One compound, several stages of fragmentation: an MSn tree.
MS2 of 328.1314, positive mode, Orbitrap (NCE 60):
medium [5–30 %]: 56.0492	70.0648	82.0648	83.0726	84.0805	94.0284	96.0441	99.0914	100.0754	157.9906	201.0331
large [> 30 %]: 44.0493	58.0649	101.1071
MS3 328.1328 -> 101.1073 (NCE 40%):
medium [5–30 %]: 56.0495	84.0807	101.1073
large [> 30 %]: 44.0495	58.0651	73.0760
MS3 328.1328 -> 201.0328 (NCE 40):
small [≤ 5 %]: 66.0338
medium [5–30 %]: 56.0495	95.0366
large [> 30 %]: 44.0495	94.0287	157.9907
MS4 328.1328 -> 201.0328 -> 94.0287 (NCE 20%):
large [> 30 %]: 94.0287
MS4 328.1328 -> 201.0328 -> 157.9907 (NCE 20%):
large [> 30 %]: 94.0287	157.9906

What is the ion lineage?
C14H22N3O4S+ -(C9H9NO4S)-> C5H13N2+
C14H22N3O4S+ -(C7H13NO)-> C7H9N2O3S+ -(C2H5NO2S)-> C5H4NO+
C14H22N3O4S+ -(C7H13NO)-> C7H9N2O3S+ -(C2H5N)-> C5H4NO3S+
- State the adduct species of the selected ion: [M+H]+
- Empirical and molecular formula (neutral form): C14H21N3O4S
- Title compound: 1-{4-[(4-ethoxypyridin-3-yl)sulfonyl]-1,4-diazepan-1-yl}ethan-1-one
- Tentative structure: C(C)Oc1ccncc1S(=O)(=O)N1CCCN(C(C)=O)CC1
